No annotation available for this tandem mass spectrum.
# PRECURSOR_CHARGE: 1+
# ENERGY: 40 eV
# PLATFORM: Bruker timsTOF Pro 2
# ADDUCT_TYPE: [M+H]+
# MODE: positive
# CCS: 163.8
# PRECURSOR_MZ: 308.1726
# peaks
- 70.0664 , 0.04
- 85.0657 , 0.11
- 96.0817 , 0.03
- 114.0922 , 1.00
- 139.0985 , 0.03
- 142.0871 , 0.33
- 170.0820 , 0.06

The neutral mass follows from [M+H]+ as 308.1726 - 1.0073 = 307.1653 Da.
Even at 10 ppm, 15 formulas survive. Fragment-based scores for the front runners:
C11H22FN5O4 -0.8 ppm, 100%
C12H26N3O4P -2.5 ppm, 100%
C14H21N5O3 +2.9 ppm, 100%
C11H25N5O3S -8.1 ppm, 100%
Coverage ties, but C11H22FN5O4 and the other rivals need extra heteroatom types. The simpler C14H21N5O3 is right (+2.9 ppm; RDBE 7).
Fragment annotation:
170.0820 C8H12NO3+, loss of C6H10N4
142.0871 C7H12NO2+, loss of C7H10N4O
114.0922 C6H12NO+, loss of C8H10N4O2
85.0657 C5H9O+, loss of C9H13N5O2
70.0664 C4H8N+, loss of C10H14N4O3
The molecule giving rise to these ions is Cc1nc2n(n1)CCN(C(=O)CN1CCCCC(O)C1=O)C2 (C14H21N5O3).
